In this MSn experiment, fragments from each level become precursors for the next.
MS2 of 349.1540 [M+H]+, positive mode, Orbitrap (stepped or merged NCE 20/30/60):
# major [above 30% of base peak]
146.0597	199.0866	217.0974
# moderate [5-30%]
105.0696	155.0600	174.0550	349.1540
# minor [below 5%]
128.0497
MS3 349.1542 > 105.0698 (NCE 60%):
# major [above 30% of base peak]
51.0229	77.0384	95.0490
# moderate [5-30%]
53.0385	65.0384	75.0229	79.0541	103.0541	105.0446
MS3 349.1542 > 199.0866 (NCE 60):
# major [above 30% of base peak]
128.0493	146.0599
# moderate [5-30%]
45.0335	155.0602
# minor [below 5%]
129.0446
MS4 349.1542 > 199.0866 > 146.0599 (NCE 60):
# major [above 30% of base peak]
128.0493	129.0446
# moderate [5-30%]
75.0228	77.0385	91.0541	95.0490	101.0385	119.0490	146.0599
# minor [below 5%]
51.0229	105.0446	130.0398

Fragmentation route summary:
C21H21N2O3+ -(C13H12N2O3)-> C8H9+
C21H21N2O3+ -(C9H10O2)-> C12H11N2O+ -(C3H3N)-> C9H8NO+
Identify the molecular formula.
C21H20N2O3
Structural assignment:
Cc1ccc(CC(=O)OCCNC(=O)c2ccc3ccccc3n2)cc1
